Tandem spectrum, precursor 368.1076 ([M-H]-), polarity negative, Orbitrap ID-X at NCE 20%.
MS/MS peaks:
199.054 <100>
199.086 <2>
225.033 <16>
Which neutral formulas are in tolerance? C19H19N3O3S (+0.4 ppm), C15H22ClF2NO5 (-1.6 ppm), C16H17F6NO2 (-4.0 ppm); 53 CHNOPSFCl formulas within 5 ppm
MolecularFormula: C19H19N3O3S
Product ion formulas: 225.033 C9H9N2O3S-
Proposed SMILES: CCNS(=O)(=O)c1ccc(NC(=O)Nc2cccc3ccccc23)cc1
